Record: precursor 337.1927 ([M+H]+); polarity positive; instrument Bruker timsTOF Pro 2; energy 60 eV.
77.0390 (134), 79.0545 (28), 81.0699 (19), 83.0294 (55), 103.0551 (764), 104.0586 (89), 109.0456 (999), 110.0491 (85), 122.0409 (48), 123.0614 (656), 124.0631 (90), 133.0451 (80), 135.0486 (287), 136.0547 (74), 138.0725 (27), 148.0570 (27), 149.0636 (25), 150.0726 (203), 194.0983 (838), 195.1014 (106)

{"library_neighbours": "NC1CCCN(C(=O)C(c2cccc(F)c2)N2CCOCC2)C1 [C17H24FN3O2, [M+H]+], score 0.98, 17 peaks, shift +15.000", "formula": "C18H25FN2O3", "fragments": "194.0983 C11H13FNO+; 135.0486 C8H6FN+; 109.0456 C7H6F+", "diagnostic_ions": "109.0456 = fluorobenzyl; 77.0390 = phenyl", "groups": "amide; tertiary amine; benzene ring; morpholine; aryl fluoride", "smiles": "O=C(NCCC1CCCO1)C(c1cccc(F)c1)N1CCOCC1"}
